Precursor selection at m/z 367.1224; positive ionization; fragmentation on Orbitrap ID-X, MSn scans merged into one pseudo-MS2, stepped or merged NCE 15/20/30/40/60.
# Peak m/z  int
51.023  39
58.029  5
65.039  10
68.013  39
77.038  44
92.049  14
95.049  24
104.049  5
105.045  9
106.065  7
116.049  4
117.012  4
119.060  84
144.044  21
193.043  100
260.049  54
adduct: [M+H]+
neutral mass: 366.1150
candidate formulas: C19H18N4O2S (+0.2 ppm), C11H19F5N4O2S (+0.6 ppm), C11H26Cl2FN4O2P (-0.9 ppm), C11H22F3N2O6P (-4.5 ppm), C18H23ClN2O2S (-4.8 ppm); 60 CHNOPSFCl formulas within 5 ppm
formula: C19H18N4O2S
groups: amide; thioether; benzene ring; pyrimidine
smiles: Cc1ccc(NC(=O)CSc2nc(=O)cc(N)n2-c2ccccc2)cc1
